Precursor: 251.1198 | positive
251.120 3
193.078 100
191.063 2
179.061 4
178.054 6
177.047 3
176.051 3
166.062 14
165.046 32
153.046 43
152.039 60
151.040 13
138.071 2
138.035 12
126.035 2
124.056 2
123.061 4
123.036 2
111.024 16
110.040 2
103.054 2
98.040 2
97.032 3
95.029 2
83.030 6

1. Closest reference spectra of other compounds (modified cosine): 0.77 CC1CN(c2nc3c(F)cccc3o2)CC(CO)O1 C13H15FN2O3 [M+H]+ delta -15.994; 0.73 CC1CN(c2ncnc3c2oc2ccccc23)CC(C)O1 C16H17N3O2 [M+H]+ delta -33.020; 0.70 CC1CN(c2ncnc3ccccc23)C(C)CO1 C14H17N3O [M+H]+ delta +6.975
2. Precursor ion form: [M+H]+
3. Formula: C13H15FN2O2
4. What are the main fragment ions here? 193.078 C10H10FN2O+, 165.046 C8H6FN2O+, 153.046 C7H6FN2O+, 152.039 C7H5FN2O+, 138.035 C7H5FNO+
5. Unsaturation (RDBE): 7
6. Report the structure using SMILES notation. CC1CN(c2nc3cc(F)ccc3o2)C(C)CO1
7. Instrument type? Bruker timsTOF Pro 2
8. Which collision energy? 40 eV
9. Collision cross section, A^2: 154.8
